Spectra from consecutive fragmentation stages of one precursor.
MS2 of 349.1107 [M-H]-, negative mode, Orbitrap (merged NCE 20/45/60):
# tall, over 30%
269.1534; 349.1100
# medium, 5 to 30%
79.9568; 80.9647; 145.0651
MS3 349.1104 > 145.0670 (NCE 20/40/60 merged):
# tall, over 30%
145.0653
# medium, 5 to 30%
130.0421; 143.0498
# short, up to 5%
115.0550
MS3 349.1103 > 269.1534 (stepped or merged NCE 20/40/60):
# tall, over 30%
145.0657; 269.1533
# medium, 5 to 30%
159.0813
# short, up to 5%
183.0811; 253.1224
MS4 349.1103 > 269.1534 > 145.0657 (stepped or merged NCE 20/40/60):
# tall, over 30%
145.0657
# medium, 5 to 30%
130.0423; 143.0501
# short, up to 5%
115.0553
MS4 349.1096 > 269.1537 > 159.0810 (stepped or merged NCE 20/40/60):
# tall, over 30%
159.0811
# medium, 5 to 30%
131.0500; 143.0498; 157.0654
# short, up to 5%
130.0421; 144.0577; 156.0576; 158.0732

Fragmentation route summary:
C18H21O5S- -(C8H12O4S)-> C10H9O-
C18H21O5S- -(O3S)-> C18H21O2- -(C8H12O)-> C10H9O-
C18H21O5S- -(O3S)-> C18H21O2- -(C7H10O)-> C11H11O-
{"formula": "C18H22O5S", "np_class": "Terpenoids; Steroids; Estrane steroids", "smiles": "CC12CCC3c4ccc(OS(=O)(=O)O)cc4CCC3C1CCC2=O", "name": "Estrone sulfate"}
